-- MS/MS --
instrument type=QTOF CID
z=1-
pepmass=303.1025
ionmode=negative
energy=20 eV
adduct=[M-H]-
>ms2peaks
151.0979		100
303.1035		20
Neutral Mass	304.1091
Candidate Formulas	C15H17ClN4O (+2.3 ppm), C8H19F2N4O4P (-4.7 ppm), C13H21O6P (+7.2 ppm), C11H23F2O3PS (+8.0 ppm), C11H21N4O2PS (-8.2 ppm); 52 CHNOPSFCl formulas within 10 ppm
Formula	C15H17ClN4O
Fragments	151.0979 C7H11N4-
Name	2-(4-chlorophenyl)-1-[4-(4H-1,2,4-triazol-3-yl)piperidin-1-yl]ethan-1-one
Smiles	O=C(Cc1ccc(Cl)cc1)N1CCC(c2nnc[nH]2)CC1
